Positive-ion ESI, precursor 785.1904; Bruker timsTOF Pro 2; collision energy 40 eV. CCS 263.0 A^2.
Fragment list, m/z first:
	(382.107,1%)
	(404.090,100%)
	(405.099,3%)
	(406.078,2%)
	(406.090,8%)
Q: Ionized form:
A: [2M+Na]+
Q: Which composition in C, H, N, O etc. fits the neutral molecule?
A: C16H19N3O6S
